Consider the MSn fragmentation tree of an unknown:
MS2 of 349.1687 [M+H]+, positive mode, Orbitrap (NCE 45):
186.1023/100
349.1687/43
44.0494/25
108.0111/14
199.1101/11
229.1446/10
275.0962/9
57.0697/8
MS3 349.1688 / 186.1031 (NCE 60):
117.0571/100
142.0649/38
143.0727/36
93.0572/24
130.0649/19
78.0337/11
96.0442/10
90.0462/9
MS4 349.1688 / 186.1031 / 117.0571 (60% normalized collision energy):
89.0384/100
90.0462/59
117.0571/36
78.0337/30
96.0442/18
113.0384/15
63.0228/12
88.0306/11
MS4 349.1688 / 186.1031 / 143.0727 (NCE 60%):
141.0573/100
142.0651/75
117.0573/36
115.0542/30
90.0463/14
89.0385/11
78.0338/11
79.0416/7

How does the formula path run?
C17H25N4O2S+, minus C6H13NO2S gives C11H12N3+, minus C3H5N2 gives C8H7N+
C17H25N4O2S+, minus C6H13NO2S gives C11H12N3+, minus CH3N2 gives C10H9N+
Formula: C17H24N4O2S. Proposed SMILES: CCCCS(=O)(=O)NCCn1nc(-c2ccccn2)cc1C1CC1.
